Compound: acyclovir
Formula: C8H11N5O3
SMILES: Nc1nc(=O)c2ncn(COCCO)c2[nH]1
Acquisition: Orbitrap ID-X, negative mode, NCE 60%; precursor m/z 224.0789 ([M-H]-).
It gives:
41.0140,237; 41.9980,126; 65.0139,340; 65.9979,47; 66.0092,145; 67.0296,113; 92.0248,999; 106.0278,439; 107.0357,71; 108.0197,80; 119.0356,343; 120.0196,127; 126.0302,151; 133.0148,361; 149.0334,66; 150.0413,68
